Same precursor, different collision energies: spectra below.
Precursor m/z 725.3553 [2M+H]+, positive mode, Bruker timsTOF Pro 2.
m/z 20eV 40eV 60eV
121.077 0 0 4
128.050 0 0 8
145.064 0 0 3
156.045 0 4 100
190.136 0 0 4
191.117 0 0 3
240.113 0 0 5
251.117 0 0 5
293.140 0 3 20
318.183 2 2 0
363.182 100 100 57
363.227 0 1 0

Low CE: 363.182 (C21H23N4O2+) most intense. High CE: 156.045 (C10H6NO+) most intense.
{"fragments": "363.182 C21H23N4O2+; 293.140 C17H17N4O+; 156.045 C10H6NO+", "formula": "C21H22N4O2", "name": "rac-3-[(1R,5R)-1-[5-(propan-2-yl)-1,3,4-oxadiazol-2-yl]-2-azabicyclo[3.2.0]heptane-2-carbonyl]quinoline", "smiles": "CC(C)c1nnc(C23CCC2CCN3C(=O)c2cnc3ccccc3c2)o1"}
